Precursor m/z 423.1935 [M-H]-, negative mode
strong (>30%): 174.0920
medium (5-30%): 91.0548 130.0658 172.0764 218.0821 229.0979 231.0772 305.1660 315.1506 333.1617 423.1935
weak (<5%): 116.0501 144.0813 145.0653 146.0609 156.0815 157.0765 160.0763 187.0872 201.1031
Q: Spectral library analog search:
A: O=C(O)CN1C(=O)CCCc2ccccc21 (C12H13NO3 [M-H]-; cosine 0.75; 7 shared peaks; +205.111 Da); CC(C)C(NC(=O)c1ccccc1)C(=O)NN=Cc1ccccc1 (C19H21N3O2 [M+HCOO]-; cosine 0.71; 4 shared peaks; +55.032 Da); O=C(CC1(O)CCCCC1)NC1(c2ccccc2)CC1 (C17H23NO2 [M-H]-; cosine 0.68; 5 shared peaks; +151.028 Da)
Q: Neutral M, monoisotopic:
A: 424.1998
Q: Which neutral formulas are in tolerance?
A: C24H28N2O5 (+2.2 ppm), C13H32F3N6O2PS (+2.5 ppm), C18H30F2N2O7 (-3.1 ppm), C13H27F2N10O2P (-3.9 ppm), C14H27ClF2N10O (-4.3 ppm); 64 CHNOPSFCl formulas within 5 ppm
Q: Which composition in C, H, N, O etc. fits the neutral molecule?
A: C24H28N2O5
Q: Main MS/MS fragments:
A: 231.0772 C12H11N2O3-; 174.0920 C11H12NO-; 172.0764 C11H10NO-; 130.0658 C9H8N-; 91.0548 C7H7-
Q: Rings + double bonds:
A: 12
Q: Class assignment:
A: Carboxylic acids and derivatives / Amino acids, peptides, and analogues
Q: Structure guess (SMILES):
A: CCOC(=O)C(CCc1ccccc1)NC1CCc2ccccc2N(CC(=O)O)C1=O
Q: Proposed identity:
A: benazepril
Q: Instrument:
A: Orbitrap ID-X
Q: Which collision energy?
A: NCE 30%
